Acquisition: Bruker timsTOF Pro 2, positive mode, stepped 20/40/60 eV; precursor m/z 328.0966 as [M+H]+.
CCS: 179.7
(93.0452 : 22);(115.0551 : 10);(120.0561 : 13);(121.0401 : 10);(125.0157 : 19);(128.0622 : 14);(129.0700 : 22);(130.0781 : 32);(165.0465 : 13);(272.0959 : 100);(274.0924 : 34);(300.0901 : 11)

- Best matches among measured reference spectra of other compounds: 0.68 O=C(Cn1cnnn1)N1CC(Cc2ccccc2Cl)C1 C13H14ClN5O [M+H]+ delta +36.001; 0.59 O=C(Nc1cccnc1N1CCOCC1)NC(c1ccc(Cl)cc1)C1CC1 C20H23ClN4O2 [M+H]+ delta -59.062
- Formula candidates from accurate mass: C10H19Cl2F4N3 (+0.3 ppm), C8H16Cl2FN9 (+1.1 ppm), C16H14ClN5O (+1.9 ppm), C15H14N5O2P (+2.5 ppm), C9H18F5N3S2 (+9.5 ppm); 66 CHNOPSFCl formulas within 10 ppm
- Assigned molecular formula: C16H14ClN5O
- SMILES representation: O=C(c1ccc2nnnn2c1)N1CCC(c2cccc(Cl)c2)C1
- Common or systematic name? 3-(3-chlorophenyl)-1-{[1,2,3,4]tetrazolo[1,5-a]pyridine-6-carbonyl}pyrrolidine
